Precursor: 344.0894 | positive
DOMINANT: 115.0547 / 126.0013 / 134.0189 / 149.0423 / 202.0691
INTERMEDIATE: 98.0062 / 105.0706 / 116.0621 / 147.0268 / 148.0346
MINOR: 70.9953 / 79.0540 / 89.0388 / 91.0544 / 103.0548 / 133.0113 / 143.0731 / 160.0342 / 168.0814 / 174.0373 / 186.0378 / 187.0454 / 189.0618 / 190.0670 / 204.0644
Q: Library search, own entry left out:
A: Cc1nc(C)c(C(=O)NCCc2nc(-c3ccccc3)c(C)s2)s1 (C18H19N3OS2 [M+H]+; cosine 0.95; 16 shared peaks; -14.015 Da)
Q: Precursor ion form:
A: [M+H]+
Q: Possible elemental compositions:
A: C17H17N3OS2 (+2.4 ppm), C12H19ClFNO7 (-3.7 ppm), C14H13N7O2S (-8.8 ppm); 89 CHNOPSFCl formulas within 10 ppm
Q: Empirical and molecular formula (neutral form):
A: C17H17N3OS2
Q: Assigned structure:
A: Cc1ncsc1C(=O)NCCc1nc(-c2ccccc2)c(C)s1
Q: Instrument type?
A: Bruker timsTOF Pro 2
Q: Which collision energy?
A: 60 eV
Q: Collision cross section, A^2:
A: 180.3
